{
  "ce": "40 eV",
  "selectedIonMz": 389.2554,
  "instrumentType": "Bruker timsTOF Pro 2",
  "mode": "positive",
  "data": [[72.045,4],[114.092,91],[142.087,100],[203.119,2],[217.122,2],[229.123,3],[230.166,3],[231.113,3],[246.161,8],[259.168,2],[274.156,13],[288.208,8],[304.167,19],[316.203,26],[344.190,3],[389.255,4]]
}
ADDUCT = [M+H]+
NEUTRAL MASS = 388.2474
FORMULA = C21H32N4O3
FRAGMENTS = 316.203 C18H26N3O2+, 304.167 C16H22N3O3+, 288.208 C17H26N3O+, 274.156 C15H20N3O2+, 246.161 C14H20N3O+, 142.087 C7H12NO2+, 114.092 C6H12NO+, 72.045 C3H6NO+
RDBE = 8
SMILES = c1c(NC(=O)C2CCC(C(=O)N(C)C)O2)cccc1N1CCN(C(C)C)CC1
